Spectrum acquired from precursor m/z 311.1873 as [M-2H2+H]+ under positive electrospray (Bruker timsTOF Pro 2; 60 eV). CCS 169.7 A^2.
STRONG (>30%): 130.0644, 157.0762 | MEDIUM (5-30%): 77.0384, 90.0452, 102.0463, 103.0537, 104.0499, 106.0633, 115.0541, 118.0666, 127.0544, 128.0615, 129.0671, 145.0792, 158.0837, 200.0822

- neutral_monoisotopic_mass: 314.2107
- Parent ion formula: C18H23N4O+
- What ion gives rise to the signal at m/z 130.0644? C9H8N+
- Neutral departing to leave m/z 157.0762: C8H14N2O
- Hallmark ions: 77.0384 = phenyl
- So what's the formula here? C18H26N4O
- Unsaturation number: 8
- 2D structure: C1CN(Cc2c(C)nn(CC)c2C)CCN1c1ccccc1O
- Substance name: 2-{4-[(1-ethyl-3,5-dimethyl-1H-pyrazol-4-yl)methyl]piperazin-1-yl}phenol
